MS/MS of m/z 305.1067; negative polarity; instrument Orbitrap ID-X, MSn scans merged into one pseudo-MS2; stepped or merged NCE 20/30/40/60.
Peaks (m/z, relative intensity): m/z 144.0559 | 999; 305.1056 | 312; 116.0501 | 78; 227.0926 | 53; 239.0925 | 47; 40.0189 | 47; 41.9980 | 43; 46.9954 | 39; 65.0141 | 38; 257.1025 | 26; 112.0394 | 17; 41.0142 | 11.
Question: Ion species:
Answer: [M-H]-
Question: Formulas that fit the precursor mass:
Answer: C8H21Cl2FN6O (+0.6 ppm), C14H18N4O2S (-3.5 ppm), C11H20Cl2N6 (+4.3 ppm), C15H24Cl2O2 (-4.4 ppm); 21 CHNOPSFCl formulas within 5 ppm
Question: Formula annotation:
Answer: C14H18N4O2S
Question: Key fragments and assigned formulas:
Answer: 239.0925 C13H11N4O-, 227.0926 C12H11N4O-, 144.0559 C8H6N3-, 65.0141 C3HN2-, 46.9954 CH3S-, 41.9980 CNO-, 40.0189 C2H2N-
Question: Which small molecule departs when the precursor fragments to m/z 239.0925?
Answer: CH6OS
Question: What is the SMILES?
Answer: CSCCC(CO)NC(=O)c1cc(-c2ccccn2)n[nH]1
